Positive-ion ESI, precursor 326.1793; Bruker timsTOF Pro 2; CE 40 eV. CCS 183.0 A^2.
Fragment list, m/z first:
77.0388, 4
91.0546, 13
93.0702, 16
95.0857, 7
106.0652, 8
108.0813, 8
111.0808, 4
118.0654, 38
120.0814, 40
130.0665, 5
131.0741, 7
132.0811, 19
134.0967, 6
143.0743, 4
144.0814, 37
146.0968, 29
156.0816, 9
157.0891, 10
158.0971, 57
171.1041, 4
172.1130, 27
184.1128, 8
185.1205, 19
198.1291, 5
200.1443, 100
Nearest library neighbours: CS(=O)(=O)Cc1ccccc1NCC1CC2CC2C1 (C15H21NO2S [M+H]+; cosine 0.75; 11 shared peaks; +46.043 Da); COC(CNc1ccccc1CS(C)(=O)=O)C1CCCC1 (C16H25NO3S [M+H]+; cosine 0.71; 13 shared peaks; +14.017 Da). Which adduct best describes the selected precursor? [M+H]+. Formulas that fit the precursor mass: C17H27NO3S (+2.6 ppm), C18H20FN5 (+5.4 ppm), C14H31NO3S2 (-7.7 ppm), C12H25F2N5OS (-8.5 ppm); 23 CHNOPSFCl formulas within 10 ppm. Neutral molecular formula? C17H27NO3S. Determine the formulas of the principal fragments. 200.1443 C14H18N+; 158.0971 C11H12N+; 120.0814 C8H10N+. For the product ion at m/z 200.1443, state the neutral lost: C3H10O3S. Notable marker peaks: 91.0546 = benzyl/tropylium. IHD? 5. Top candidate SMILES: CCOC1CCC(CNc2ccccc2CS(C)(=O)=O)CC1. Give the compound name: N-[(4-ethoxycyclohexyl)methyl]-2-(methanesulfonylmethyl)aniline.
